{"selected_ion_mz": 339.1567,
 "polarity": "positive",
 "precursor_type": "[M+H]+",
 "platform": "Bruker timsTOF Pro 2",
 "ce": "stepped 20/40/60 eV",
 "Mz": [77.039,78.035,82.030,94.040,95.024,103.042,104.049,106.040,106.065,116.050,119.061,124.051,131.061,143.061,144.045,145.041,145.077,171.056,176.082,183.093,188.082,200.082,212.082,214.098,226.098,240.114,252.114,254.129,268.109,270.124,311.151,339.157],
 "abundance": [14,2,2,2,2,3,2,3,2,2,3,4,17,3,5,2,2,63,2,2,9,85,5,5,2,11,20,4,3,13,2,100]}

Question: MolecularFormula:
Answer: C17H18N6O2
Question: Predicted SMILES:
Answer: OC1(Cn2ccnn2)CCN(c2nccc(Oc3ccccc3)n2)C1
